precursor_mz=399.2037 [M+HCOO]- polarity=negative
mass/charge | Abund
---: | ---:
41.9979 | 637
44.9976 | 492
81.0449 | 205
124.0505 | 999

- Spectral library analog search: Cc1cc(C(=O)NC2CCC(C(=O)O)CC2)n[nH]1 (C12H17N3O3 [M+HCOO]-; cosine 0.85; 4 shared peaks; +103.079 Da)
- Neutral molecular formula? C20H26N4O2
- Identify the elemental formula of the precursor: C21H27N4O4-
- Assigned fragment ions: 41.9979 CNO-
- Fingerprint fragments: 41.9979 = cyanate
- Which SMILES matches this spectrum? Cc1cc(C(=O)N2CCC(O)(c3ccccc3)C(N3CCCC3)C2)n[nH]1
- Can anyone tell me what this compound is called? 1-(3-METHYL-1H-PYRAZOLE-5-CARBONYL)-4-PHENYL-3-(PYRROLIDIN-1-YL)PIPERIDIN-4-OL
- Which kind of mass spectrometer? Orbitrap ID-X
- Which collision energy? 60% (normalized)
